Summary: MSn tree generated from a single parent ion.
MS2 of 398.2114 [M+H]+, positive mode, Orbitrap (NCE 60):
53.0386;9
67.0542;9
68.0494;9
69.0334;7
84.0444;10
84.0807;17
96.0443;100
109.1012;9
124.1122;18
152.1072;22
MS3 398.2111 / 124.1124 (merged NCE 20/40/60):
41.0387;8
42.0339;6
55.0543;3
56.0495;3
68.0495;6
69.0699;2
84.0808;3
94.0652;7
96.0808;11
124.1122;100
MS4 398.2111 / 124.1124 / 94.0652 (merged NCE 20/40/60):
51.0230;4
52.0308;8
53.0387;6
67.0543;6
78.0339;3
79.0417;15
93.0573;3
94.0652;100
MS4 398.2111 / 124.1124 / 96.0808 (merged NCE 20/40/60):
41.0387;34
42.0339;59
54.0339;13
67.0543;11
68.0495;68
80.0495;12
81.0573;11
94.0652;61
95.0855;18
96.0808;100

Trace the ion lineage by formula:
C19H32N3O4S+, minus C11H18N2O4S gives C8H14N+, minus C2H6 gives C6H8N+
C19H32N3O4S+, minus C11H18N2O4S gives C8H14N+, minus C2H4 gives C6H10N+
FORMULA	C19H31N3O4S
SMILES	CC(C)C1C(=O)N(S(C)(=O)=O)C2CCN(C(=O)C=CCN3CCCCC3)C12
